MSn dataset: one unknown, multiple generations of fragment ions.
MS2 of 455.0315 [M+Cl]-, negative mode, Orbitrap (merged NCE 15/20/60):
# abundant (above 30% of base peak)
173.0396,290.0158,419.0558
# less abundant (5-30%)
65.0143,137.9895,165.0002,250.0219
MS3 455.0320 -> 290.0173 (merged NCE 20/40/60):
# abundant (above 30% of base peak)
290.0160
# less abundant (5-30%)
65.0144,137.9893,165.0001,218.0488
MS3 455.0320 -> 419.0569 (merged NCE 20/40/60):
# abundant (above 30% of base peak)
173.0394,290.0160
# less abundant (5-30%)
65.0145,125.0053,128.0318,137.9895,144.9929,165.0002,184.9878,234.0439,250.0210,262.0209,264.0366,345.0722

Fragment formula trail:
C19H15Cl2F2N4OS- -(ClH)-> C19H14ClF2N4OS-
Determine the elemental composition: C19H15ClF2N4OS. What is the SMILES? O=C(CSc1cc(NCc2ccc(Cl)cc2)ncn1)Nc1cc(F)ccc1F.
